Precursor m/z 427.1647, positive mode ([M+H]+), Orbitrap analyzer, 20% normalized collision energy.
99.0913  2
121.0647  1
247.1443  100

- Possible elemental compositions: C21H23ClN6O2 (+0.8 ppm), C11H23F5N8O2S (-2.5 ppm), C11H29ClFN6O6P (+3.6 ppm), C17H31ClN2O6S (-4.0 ppm), C16H28F5O5P (-4.8 ppm); 94 CHNOPSFCl formulas within 5 ppm
- what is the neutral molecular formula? C21H23ClN6O2
- Major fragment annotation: 247.1443 C14H19N2O2+
- Functional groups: amide, tertiary amine, benzene ring, piperazine, aryl chloride
- Top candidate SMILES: CC(Oc1ccccc1)C(=O)N1CCN(Cc2nnnn2-c2ccc(Cl)cc2)CC1
